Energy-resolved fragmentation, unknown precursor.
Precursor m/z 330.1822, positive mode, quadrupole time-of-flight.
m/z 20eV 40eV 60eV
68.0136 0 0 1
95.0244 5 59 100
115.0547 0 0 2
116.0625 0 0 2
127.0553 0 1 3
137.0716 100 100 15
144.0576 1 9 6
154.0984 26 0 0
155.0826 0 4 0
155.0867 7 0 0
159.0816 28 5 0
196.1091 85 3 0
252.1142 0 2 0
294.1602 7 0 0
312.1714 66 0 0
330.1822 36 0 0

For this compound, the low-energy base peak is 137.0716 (C7H9N2O+) and the high-energy base peak is 95.0244 (C4H3N2O+).
{"adduct": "[M+H]+", "formula": "C18H23N3O3", "smiles": "COc1cccc(C2CC(O)CN2C(=O)c2cn(C(C)C)cn2)c1"}
